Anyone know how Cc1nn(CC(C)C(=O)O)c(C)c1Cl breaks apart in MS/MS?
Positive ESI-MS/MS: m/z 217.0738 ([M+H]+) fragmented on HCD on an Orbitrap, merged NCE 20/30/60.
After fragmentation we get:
* 41.0384 , 0.260 = C3H5+
* 45.0333 , 0.022 = C2H5O+
* 59.0489 , 0.026 = C3H7O+
* 69.0332 , 1.000 = C4H5O+
* 87.0437 , 0.027 = C4H7O2+
* 131.0368 , 0.040 = C5H8ClN2+
* 143.0369 , 0.071 = C6H8ClN2+
* 199.0630 , 0.866 = C9H12ClN2O+
* 217.0736 , 0.478 = C9H14ClN2O2+
